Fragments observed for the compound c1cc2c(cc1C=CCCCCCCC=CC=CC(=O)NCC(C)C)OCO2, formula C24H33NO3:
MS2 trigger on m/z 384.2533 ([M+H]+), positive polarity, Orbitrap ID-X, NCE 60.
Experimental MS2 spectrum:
135.0439 [100] | 131.0490 [36] | 103.0539 [32] | 57.0697 [14] | 79.0539 [9] | 67.0540 [7] | 81.0331 [6] | 117.0695 [5]
